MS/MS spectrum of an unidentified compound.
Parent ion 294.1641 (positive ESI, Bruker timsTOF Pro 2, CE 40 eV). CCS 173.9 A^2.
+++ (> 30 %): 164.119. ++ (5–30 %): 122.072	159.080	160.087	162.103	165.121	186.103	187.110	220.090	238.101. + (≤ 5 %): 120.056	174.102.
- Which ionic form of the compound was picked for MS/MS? [M+H]+
- What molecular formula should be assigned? C15H23N3OS
- Write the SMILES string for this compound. CC(C)(C)SCC(=O)Nc1cccnc1N1CCCC1
